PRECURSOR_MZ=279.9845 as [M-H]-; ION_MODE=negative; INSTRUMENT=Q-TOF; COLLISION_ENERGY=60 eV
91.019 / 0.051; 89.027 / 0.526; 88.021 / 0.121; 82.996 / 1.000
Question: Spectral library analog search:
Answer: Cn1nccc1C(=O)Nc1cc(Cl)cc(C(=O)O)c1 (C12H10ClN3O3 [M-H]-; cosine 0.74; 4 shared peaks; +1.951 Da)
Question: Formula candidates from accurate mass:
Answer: C12H8ClNO3S (+1.5 ppm), C8H6F3N3OS2 (+4.8 ppm), C9H6ClF2NO5 (+5.4 ppm); 45 CHNOPSFCl formulas within 10 ppm
Question: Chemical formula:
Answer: C12H8ClNO3S
Question: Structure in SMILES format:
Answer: O=C(O)c1ccc(Cl)c(NC(=O)c2cccs2)c1
Question: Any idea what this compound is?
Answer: 4-chloro-3-(thiophene-2-amido)benzoic acid
